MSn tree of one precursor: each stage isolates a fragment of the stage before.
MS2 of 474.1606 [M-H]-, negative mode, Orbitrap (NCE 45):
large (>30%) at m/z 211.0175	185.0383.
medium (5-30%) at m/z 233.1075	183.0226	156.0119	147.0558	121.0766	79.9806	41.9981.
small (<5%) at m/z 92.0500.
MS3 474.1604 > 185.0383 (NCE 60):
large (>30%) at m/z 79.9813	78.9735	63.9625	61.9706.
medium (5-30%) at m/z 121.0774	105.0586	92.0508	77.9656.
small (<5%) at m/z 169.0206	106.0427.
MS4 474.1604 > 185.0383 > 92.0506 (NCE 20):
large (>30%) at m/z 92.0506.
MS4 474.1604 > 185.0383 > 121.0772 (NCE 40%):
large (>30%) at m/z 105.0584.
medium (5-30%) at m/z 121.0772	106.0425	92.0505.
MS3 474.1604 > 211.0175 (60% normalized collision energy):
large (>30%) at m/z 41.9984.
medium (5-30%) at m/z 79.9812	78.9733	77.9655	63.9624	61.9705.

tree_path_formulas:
C25H24N5O3S- -(C18H15N3O)-> C7H9N2O2S- -(O2S)-> C7H9N2-
C25H24N5O3S- -(C17H17N3)-> C8H7N2O3S-
Give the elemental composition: C25H25N5O3S. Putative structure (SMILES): NS(=O)(=O)c1cccc(CNC(=O)NCc2cn(Cc3ccccc3)nc2-c2ccccc2)c1.
